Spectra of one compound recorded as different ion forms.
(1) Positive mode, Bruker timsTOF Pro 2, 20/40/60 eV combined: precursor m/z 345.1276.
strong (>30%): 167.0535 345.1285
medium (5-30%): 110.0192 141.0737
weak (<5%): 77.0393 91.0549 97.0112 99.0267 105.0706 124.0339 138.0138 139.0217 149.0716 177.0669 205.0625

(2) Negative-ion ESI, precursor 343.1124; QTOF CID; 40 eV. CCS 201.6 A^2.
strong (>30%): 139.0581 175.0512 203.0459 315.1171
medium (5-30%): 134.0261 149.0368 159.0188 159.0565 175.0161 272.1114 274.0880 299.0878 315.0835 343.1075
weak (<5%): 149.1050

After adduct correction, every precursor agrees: 344.1203 from 345.1276 as [M+H]+; 344.1197 from 343.1124 as [M-H]-.
{"formula": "C18H20N2O3S", "fragments": "from the [M-H]- precursor, 315.1171 C17H19N2O2S-; 203.0459 C10H7N2O3-; 175.0512 C9H7N2O2-; 159.0188 C8H3N2O2-; 139.0581 C8H11S-", "smiles": "CCCc1cc(C(=O)Nc2ccc3c(c2)NC(=O)C(C)O3)sc1C"}
